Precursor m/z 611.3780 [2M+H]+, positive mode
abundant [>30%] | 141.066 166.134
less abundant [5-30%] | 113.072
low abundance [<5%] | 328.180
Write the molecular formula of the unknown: C15H23N5O2. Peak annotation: 166.134 C9H16N3+, 141.066 C6H9N2O2+, 113.072 C5H9N2O+. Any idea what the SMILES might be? Cc1cc(C2CCCN(C(=O)CN3CCCNC3=O)C2)[nH]n1. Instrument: Bruker timsTOF Pro 2. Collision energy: 60 eV. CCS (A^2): 230.6.
